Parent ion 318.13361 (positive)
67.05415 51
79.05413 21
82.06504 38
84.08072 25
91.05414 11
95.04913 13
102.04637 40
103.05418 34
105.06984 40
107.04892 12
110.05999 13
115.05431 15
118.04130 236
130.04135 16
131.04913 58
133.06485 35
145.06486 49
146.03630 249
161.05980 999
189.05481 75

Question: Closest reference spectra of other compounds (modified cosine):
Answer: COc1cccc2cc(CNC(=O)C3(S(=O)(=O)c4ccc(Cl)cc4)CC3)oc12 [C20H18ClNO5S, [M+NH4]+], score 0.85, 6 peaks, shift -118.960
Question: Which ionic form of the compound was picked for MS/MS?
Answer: [M+H]+
Question: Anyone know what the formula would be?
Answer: C17H19NO5
Question: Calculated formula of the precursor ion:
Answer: C17H20NO5+
Question: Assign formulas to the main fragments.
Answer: 161.05980 C10H9O2+; 146.03630 C9H6O2+; 118.04130 C8H6O+
Question: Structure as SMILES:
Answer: COc1ccc2c(c1)C=C(C(=O)N1CCC(C(=O)O)CC1)CO2
Question: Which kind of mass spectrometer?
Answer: Orbitrap ID-X
Question: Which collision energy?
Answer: NCE 60
